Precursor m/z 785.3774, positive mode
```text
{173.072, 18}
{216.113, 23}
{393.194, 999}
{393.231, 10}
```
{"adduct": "[2M+H]+", "formula": "C22H24N4O3", "fragments": "393.194 C22H25N4O3+", "smiles": "COc1ccc(CN2CCC(NC(=O)c3ccc4nc(C)n(C)c4c3)C2=O)cc1", "name": "N-{1-[(4-methoxyphenyl)methyl]-2-oxopyrrolidin-3-yl}-1,2-dimethyl-1H-1,3-benzodiazole-6-carboxamide", "instrument": "Bruker timsTOF Pro 2", "collision_energy": "stepped 20/40/60 eV", "ccs": "280.4"}
